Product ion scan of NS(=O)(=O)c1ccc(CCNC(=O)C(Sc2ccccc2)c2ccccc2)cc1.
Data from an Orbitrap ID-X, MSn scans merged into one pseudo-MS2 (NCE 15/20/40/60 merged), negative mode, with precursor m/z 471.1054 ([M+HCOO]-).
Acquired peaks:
425.0975 (452, C22H21N2O3S2-), 225.0327 (999, C9H9N2O3S-), 199.0578 (575), 197.0379 (209, C8H9N2O2S-), 182.0271 (678, C8H8NO2S-), 123.0270 (269, C7H7S-), 118.0658 (514, C8H8N-), 41.9982 (321, CNO-)
